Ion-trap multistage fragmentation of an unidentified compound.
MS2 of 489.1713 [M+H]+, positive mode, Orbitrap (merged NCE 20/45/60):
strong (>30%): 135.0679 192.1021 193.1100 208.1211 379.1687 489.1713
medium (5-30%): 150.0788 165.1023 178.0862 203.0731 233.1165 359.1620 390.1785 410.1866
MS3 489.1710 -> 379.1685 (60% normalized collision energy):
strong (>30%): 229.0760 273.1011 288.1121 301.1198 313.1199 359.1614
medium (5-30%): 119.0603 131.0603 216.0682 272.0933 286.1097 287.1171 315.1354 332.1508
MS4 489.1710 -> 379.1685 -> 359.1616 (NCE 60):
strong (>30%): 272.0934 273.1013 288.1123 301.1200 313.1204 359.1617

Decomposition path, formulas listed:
C22H26FN6O4S+ -(C2H6O3S)-> C20H20FN6O+ -(FH)-> C20H19N6O+
- What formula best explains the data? C22H25FN6O4S
- Structure, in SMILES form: c1ccc(Nc2nc(Nc3ccc(N4CCOCC4)cc3OC)ncc2F)c(NS(C)(=O)=O)c1
